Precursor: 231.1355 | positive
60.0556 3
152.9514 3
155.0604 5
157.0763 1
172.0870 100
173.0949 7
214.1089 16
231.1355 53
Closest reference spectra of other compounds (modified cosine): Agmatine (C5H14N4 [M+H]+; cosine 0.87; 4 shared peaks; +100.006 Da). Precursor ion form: [M+H]+. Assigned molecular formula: C11H14N6. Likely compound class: Indanes. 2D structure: C1CC(=NN=C(N)N)c2cccc(C(=N)N)c21. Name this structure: Sardomozide. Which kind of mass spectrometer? Orbitrap ID-X. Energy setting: NCE 20.
